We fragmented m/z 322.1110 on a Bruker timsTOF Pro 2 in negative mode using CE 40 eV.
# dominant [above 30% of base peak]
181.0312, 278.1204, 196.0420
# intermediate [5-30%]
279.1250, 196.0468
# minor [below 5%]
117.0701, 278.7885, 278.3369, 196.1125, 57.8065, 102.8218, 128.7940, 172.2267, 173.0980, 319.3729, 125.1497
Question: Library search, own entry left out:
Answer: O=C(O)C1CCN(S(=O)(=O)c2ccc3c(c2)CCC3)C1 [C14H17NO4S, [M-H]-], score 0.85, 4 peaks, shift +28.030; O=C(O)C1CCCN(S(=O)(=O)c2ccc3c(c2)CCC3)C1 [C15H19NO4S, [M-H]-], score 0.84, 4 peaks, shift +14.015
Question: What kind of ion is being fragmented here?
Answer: [M-H]-
Question: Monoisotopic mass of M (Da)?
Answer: 323.1191
Question: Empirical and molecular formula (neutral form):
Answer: C16H21NO4S
Question: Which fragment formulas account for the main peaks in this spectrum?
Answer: 278.1204 C15H20NO2S-, 181.0312 C9H9O2S-, 117.0701 C9H9-
Question: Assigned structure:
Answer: O=C(O)CC1CCCCN1S(=O)(=O)c1ccc2c(c1)CCC2
